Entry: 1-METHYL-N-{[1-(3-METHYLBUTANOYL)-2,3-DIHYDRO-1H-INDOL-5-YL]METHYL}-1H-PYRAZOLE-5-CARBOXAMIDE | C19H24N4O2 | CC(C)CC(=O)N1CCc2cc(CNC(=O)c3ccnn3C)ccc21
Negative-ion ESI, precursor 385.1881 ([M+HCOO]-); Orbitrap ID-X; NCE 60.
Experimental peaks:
Product m/z	44.9976	81.0451	54.0343	61.9877	41.9980
norm. int.	1000	218	202	104	50
